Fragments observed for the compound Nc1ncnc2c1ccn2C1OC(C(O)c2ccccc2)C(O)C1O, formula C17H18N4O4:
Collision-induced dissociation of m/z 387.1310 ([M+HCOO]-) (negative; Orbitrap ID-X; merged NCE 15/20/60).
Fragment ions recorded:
s 30-100%:
133.052, 341.124, 44.998
m 5-30%:
91.030
w 0-5%:
106.041, 59.013
